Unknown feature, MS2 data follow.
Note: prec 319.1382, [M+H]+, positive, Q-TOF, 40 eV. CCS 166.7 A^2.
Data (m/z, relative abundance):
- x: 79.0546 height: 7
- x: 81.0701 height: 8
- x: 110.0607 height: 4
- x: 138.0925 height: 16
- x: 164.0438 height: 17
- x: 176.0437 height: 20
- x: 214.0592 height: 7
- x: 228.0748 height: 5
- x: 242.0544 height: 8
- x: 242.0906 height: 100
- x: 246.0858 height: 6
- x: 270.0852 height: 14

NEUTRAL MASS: 318.1304
PRECURSOR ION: C13H18F3N4O2+
FRAGMENTS: 242.0906 C11H11F3N3+, 176.0437 C6H5F3N3+, 164.0438 C5H5F3N3+
FORMULA: C13H17F3N4O2
RDBE: 6
GROUPS: amide, alcohol, piperidine, trifluoromethyl
SMILES: CNC(=O)CC1(O)CCCN(c2ccc(C(F)(F)F)nn2)C1
